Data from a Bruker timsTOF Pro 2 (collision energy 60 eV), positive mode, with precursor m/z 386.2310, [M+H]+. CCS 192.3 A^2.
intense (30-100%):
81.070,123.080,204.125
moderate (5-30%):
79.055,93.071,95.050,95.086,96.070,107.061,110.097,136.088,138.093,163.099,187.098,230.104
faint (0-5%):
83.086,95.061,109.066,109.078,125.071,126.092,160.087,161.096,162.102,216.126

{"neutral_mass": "385.2226", "precursor_ion": "C19H28N7O2+", "fragments": "204.125 C10H14N5+, 123.080 C8H11O+, 81.070 C6H9+", "formula": "C19H27N7O2", "smiles": "Cc1cc(C)nc(-n2nc(C)cc2NC(=O)CNC2CCCCC2C(N)=O)n1", "name": "2-[({[1-(4,6-dimethylpyrimidin-2-yl)-3-methyl-1H-pyrazol-5-yl]carbamoyl}methyl)amino]cyclohexane-1-carboxamide"}
